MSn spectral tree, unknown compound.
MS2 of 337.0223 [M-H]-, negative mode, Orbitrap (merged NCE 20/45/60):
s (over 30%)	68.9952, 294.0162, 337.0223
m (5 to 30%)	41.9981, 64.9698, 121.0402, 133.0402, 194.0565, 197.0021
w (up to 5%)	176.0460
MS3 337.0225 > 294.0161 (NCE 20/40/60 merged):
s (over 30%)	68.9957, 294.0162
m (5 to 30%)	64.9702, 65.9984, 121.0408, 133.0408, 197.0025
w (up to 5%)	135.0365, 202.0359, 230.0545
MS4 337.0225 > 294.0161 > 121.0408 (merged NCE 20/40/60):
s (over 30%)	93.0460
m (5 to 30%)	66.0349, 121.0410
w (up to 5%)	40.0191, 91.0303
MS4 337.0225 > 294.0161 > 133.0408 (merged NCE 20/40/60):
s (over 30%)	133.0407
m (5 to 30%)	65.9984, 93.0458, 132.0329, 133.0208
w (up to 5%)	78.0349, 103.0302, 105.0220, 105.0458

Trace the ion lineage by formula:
C10H8F3N4O4S- -(CHNO)-> C9H7F3N3O3S-
{"formula": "C10H9F3N4O4S", "smiles": "Cn1c(=O)[nH]c(=O)c2cc(S(=O)(=O)NCC(F)(F)F)cnc21"}
